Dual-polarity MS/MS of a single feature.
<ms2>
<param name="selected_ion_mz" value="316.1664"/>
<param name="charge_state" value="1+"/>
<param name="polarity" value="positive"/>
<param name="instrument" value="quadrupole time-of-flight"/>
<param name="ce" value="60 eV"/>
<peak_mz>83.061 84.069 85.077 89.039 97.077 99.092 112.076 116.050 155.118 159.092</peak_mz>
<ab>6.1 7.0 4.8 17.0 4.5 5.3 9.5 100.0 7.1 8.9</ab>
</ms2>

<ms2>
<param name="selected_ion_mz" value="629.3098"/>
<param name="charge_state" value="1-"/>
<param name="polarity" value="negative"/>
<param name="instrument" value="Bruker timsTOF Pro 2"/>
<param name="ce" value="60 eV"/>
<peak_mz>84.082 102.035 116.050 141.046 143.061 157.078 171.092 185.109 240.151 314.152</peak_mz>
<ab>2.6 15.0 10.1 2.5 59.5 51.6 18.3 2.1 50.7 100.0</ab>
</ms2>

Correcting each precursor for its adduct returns 315.1591 from 316.1664 as [M+H]+, 315.1585 from 629.3098 as [2M-H]-.
formula: C17H21N3O3
fragments: from the [2M-H]- precursor, 314.152 C17H20N3O3-, 240.151 C15H18N3-, 171.092 C11H11N2-, 157.078 C10H9N2-, 143.061 C9H7N2-
smiles: OC(=O)C1(N2CCN(Cc3cccc(C#N)c3)CC2)CCOC1
